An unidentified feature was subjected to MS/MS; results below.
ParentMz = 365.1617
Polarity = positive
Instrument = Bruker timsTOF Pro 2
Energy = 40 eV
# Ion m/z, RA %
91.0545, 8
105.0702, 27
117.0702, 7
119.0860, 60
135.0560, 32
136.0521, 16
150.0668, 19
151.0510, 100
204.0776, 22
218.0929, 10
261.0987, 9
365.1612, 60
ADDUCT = [M+H]+
NEUTRAL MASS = 364.1535
PRECURSOR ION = C20H21N4O3+
FORMULA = C20H20N4O3
SMILES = COc1cc(-c2noc(C3CC(=O)N(CCc4ccccc4)C3)n2)ccn1
